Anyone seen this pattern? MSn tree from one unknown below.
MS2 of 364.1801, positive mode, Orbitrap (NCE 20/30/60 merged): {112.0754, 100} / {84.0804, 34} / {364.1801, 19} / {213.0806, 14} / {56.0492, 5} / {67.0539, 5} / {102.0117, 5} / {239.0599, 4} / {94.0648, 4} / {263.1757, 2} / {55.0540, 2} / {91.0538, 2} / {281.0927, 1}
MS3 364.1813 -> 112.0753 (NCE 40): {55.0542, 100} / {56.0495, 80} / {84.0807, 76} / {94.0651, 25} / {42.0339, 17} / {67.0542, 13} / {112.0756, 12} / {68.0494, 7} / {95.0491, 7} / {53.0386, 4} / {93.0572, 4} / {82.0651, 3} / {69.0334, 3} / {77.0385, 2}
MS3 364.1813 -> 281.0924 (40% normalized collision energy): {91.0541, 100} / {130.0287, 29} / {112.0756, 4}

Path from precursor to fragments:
C17H26N5O2S+ -(C11H16N4OS)-> C6H10NO+
Precursor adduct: [M+H]+. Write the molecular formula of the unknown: C17H25N5O2S. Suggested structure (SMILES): O=C(Nc1nncs1)C1CCN(C(=O)NCC2CC3CCC2C3)CC1.
